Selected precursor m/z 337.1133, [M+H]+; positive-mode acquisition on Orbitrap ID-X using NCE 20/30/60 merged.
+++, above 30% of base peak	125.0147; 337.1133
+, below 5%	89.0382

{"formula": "C17H21ClN2OS", "smiles": "CCCCCc1c(C)[nH]c(SCc2ccccc2Cl)nc1=O"}
